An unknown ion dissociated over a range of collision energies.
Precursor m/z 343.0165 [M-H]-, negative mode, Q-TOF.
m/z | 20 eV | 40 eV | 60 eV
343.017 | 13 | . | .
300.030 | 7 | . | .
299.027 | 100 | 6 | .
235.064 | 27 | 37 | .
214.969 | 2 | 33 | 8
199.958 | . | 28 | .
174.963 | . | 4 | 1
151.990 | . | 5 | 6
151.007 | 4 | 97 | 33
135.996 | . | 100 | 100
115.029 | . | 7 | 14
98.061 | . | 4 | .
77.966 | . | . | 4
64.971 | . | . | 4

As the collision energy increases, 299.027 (C12H12ClN2O3S-) gives way to 135.996 (C7H3ClN-) as the dominant ion.
Which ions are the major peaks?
299.027 C12H12ClN2O3S-; 214.969 C7H4ClN2O2S-; 199.958 C7H3ClNO2S-; 135.996 C7H3ClN-
Which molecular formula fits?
C13H13ClN2O5S
Any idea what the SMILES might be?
COC1(C(=O)O)CCN(S(=O)(=O)c2cc(Cl)ccc2C#N)C1
